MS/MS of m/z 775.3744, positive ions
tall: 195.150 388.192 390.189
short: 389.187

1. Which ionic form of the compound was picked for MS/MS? [2M+H]+
2. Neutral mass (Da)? 387.1826
3. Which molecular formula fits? C20H26ClN5O
4. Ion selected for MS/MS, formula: C40H53Cl2N10O2+
5. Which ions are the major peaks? 195.150 C11H19N2O+
6. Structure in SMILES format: Cn1c(CN2CCC(N3CCCCC3=O)CC2)nnc1-c1ccc(Cl)cc1
7. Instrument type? Bruker timsTOF Pro 2
8. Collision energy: 40 eV
9. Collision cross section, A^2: 284.0
